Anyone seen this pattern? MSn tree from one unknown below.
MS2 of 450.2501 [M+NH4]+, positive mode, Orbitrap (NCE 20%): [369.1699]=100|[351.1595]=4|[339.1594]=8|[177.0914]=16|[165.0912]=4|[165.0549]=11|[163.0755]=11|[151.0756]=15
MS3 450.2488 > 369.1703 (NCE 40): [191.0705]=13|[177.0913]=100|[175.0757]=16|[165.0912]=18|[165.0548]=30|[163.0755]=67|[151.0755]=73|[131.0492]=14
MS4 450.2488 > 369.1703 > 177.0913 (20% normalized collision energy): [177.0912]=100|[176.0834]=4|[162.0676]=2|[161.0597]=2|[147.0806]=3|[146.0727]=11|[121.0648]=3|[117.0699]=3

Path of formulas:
C24H36NO7+ -(C2H11NO2)-> C22H25O5+ -(C11H12O3)-> C11H13O2+
- Deduce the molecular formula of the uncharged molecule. C24H32O7
- Enter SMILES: COCC(Cc1ccc(OC)c(OC)c1)C(COC)Cc1cc(OC)c2c(c1)OCO2
- Name: Niranthin
